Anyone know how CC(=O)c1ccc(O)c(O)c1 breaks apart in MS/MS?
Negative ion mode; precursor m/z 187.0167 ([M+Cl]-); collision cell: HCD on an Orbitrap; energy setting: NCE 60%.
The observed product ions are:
- abundant: 108.0212, 109.0290, 151.0395
- less abundant: 111.0083, 124.0163, 123.0084
